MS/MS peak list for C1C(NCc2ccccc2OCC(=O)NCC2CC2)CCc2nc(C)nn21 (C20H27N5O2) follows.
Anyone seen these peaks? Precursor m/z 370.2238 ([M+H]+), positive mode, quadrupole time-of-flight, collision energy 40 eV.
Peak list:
164.072 1.000 = C9H10NO2+ | 107.050 0.224 = C7H7O+ | 146.061 0.146 = C9H8NO+ | 118.066 0.050 = C8H8N+ | 91.055 0.042 = C7H7+ | 135.045 0.039 = C8H7O2+ | 119.050 0.034 = C8H7O+ | 153.114 0.021 = C7H13N4+.
CCS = 188.2
